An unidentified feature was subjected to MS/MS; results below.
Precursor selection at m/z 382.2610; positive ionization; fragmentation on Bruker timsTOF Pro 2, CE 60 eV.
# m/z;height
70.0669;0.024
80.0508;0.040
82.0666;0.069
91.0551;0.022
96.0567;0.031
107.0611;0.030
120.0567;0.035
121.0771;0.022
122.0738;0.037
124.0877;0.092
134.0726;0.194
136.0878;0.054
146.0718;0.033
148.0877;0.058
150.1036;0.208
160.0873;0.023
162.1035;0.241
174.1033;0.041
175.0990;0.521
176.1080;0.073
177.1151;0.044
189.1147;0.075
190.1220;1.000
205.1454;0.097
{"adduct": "[M+H]+", "formula": "C22H31N5O", "smiles": "CC(C)N(Cc1ccccc1)C(=O)CN1CCN(c2cc(C3CC3)n[nH]2)CC1"}
